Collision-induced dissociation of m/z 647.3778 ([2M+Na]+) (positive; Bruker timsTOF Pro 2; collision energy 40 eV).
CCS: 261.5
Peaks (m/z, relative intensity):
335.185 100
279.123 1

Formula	C18H24N4O
Fragments	335.185 C18H24N4NaO+
Smiles	Cc1cc(C(=O)N2CCCC2c2ccccn2)nn1C(C)(C)C
